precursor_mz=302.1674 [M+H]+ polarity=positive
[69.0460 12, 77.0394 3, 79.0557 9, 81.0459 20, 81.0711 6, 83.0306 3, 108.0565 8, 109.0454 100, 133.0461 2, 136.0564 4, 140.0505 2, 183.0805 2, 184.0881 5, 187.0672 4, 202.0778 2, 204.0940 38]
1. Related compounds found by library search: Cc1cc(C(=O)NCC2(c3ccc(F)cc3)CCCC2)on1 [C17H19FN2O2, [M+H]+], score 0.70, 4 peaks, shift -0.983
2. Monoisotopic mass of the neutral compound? 301.1590
3. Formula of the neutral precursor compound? C17H20FN3O
4. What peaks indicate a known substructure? 109.0454 = fluorobenzyl
5. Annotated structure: OCC1CCCC1Nc1ccnc(Cc2ccc(F)cc2)n1
6. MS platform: Bruker timsTOF Pro 2
7. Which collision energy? 60 eV
8. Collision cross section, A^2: 176.6
